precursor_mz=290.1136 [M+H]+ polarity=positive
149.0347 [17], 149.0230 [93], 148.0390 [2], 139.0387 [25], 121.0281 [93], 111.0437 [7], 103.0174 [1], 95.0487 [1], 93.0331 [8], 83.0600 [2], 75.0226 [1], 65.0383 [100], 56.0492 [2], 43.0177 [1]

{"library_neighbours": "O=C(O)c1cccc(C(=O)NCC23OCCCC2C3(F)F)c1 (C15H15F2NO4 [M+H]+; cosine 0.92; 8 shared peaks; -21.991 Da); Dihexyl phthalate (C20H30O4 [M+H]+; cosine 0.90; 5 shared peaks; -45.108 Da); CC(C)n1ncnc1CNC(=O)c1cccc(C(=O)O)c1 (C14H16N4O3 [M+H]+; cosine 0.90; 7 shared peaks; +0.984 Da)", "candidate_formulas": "C14H15N3O4 (+0.2 ppm), C8H21Cl2N5O2 (-3.1 ppm), C10H22F2NO2PS (-4.7 ppm), C15H16FN3S (+4.9 ppm); 16 CHNOPSFCl formulas within 5 ppm", "formula": "C14H15N3O4", "groups": "carboxylic acid, amide, benzene ring", "smiles": "CCC(NC(=O)c1cccc(C(=O)O)c1)c1noc(C)n1", "name": "3-{[1-(5-methyl-1,2,4-oxadiazol-3-yl)propyl]carbamoyl}benzoic acid", "instrument": "Orbitrap ID-X", "collision_energy": "NCE 60%"}
